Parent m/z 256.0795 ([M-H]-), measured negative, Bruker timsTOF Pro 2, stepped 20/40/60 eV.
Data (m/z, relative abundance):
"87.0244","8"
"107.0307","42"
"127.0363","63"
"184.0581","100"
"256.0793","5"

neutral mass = 257.0863
precursor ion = C12H12F2NO3-
fragments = 184.0581 C9H8F2NO-; 127.0363 C7H5F2-; 107.0307 C7H4F-; 87.0244 C7H3-
formula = C12H13F2NO3
rdbe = 6
groups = carboxylic acid; amide; benzene ring
smiles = CN(CCC(=O)O)C(=O)c1ccc(C(F)F)cc1
